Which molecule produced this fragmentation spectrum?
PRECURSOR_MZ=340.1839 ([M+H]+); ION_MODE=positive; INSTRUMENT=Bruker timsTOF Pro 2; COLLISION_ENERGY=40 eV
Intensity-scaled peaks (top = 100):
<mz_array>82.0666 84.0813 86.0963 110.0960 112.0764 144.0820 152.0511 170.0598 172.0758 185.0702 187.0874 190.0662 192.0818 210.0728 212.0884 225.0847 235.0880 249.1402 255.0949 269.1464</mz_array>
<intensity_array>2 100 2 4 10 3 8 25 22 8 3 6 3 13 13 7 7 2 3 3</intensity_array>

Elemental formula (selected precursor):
C17H24F2N3O2+
Fragment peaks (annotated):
212.0884 C11H12F2NO+, 210.0728 C11H10F2NO+, 172.0758 C11H10NO+, 170.0598 C11H8NO+, 84.0813 C5H10N+
Formula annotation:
C17H23F2N3O2
Contained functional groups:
amide, tertiary amine, aniline nitrogen, benzene ring, pyrrolidine
Structure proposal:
CN(CC(=O)NC1CCN(c2ccccc2OC(F)F)C1)C1CC1
So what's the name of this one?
2-[cyclopropyl(methyl)amino]-N-{1-[2-(difluoromethoxy)phenyl]pyrrolidin-3-yl}acetamide
